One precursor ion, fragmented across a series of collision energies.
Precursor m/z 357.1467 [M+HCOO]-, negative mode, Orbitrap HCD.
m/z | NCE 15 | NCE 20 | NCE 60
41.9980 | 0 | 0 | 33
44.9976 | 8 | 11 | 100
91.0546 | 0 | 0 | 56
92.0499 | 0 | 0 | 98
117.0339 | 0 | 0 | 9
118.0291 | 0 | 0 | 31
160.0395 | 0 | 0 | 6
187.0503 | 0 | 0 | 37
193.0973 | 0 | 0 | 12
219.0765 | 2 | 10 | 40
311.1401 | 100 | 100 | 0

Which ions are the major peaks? 311.1401 C18H19N2O3-; 219.0765 C11H11N2O3-; 193.0973 C10H13N2O2-; 187.0503 C10H7N2O2-; 118.0291 C7H4NO-; 92.0499 C6H6N-; 91.0546 C7H7-; 41.9980 CNO-
Predicted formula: C18H20N2O3
SMILES: O=C(Cc1ccccc1)Nc1cccc(C(=O)NCCOC)c1
